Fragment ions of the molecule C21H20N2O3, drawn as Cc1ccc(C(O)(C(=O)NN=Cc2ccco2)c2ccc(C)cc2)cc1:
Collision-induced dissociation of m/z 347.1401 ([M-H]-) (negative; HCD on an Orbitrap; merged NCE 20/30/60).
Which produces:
**strong (above 30% of base peak)** 109.0401 [C5H5N2O-] 347.1399 [C21H19N2O3-]
**medium (5-30%)** 81.0451 [C4H5N2-] 81.0339 211.1119 [C15H15O-] 119.0495 [C8H7O-] 41.9980 [CNO-]
